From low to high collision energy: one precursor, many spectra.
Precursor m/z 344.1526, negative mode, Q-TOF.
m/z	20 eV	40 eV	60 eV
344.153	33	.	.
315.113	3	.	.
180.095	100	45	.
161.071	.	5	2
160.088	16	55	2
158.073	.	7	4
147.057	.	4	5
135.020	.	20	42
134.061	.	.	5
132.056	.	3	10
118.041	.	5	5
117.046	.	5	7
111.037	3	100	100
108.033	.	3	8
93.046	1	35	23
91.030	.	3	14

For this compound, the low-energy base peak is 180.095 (C9H11FN3-) and the high-energy base peak is 111.037 (C5H4FN2-).
ADDUCT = [M-H]-
FRAGMENTS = 180.095 C9H11FN3-, 160.088 C9H10N3-, 135.020 C6H3N2O2-, 111.037 C5H4FN2-, 93.046 C5H5N2-, 91.030 C5H3N2-
FORMULA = C17H20FN5O2
SMILES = CCOc1ccc(NC(=O)N2CCN(c3ncccc3F)CC2)cn1
